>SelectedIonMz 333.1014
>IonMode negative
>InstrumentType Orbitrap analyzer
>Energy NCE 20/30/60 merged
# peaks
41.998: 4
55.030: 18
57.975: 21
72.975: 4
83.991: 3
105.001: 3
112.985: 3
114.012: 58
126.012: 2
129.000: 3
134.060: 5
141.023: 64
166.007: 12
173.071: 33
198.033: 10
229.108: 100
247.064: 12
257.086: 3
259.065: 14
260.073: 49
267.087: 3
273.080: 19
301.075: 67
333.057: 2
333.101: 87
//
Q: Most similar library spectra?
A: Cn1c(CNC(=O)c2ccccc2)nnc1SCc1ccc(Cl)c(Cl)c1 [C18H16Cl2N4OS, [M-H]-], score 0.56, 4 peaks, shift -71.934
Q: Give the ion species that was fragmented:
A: [M-H]-
Q: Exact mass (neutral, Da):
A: 334.1100
Q: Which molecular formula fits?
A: C15H18N4O3S
Q: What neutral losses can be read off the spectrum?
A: CH4O (methanol) to 301.075
Q: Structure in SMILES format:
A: COC(=O)CSc1nnc(CNC(=O)c2cccc(C)c2)n1C
